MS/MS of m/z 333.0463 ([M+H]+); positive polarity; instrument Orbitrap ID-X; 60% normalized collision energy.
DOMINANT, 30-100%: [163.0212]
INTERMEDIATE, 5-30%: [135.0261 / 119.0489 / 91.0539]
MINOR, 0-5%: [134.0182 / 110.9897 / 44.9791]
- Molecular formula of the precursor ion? C16H14ClN2O2S+
- What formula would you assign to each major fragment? 163.0212 C9H7OS+; 135.0261 C8H7S+; 134.0182 C8H6S+
- Fragment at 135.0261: C8H7S+
- Give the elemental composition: C16H13ClN2O2S
- 2D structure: O=C(NCc1cc(-c2ccco2)cs1)Nc1ccccc1Cl
